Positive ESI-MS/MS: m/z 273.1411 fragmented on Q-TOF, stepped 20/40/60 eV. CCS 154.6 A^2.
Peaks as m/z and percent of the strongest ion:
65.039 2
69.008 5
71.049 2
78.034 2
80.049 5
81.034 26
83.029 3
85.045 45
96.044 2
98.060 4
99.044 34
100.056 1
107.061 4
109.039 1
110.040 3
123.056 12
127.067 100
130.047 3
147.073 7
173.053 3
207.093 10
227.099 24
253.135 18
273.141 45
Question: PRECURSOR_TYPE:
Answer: [M+H]+
Question: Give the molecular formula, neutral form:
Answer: C13H18F2N2O2
Question: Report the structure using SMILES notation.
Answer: CCOC1CC(c2nc(C3CCC(F)(F)C3)no2)C1
